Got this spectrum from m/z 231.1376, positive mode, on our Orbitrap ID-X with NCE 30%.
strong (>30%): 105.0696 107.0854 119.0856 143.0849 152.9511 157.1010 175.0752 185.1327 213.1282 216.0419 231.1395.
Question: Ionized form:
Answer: [M+H-2H2O]+
Question: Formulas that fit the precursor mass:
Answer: C15H22O4 (-1.3 ppm), C16H23FS (+3.8 ppm), C8H22N6O2S (-3.9 ppm); 7 CHNOPSFCl formulas within 5 ppm
Question: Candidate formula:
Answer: C15H22O4
Question: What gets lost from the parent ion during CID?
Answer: H2O (water) to 213.1282, CH2O2 (formic acid (or H2O + CO)) to 185.1327
Question: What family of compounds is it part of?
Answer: Prenol lipids / Terpene lactones
Question: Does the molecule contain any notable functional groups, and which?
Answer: lactone, alcohol
Question: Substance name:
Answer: Zedoalactone c
Question: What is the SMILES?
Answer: CC1=C2CC3C(CCC3(C)O)C(C)(O)CC2OC1=O
Question: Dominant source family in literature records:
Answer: Zingiberaceae
